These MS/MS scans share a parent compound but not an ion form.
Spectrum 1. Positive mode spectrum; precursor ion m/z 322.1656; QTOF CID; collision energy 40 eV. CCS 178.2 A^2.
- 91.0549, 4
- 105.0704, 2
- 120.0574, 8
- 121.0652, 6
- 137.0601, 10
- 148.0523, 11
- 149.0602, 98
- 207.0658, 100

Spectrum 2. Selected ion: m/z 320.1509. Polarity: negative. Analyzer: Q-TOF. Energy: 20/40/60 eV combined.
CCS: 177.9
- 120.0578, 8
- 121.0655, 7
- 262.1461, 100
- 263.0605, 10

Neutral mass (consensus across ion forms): 321.1583 from 322.1656 as [M+H]+; 321.1582 from 320.1509 as [M-H]-
FORMULA	C17H23NO5
FRAGMENTS	from the [M+H]+ precursor, 207.0658 C11H11O4+, 149.0602 C9H9O2+, 148.0523 C9H8O2+, 137.0601 C8H9O2+, 120.0574 C8H8O+
SMILES	Cc1cc(C(=O)N2CCOCCC2C)cc(C)c1OCC(=O)O
